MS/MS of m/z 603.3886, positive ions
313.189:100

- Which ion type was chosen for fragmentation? [2M+Na]+
- Best-fit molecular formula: C17H26N2O2
- Major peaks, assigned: 313.189 C17H26N2NaO2+
- Instrument: Bruker timsTOF Pro 2
- Energy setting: 40 eV
- Collision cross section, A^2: 252.2
